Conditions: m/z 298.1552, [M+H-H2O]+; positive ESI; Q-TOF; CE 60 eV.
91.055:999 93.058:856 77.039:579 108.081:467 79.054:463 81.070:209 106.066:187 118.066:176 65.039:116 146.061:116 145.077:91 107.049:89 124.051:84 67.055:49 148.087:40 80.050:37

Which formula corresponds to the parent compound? C17H21N3O3. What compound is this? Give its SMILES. C1CCCC1(O)Cc1nc(CC(=O)Nc2ccc(C)cc2)no1.
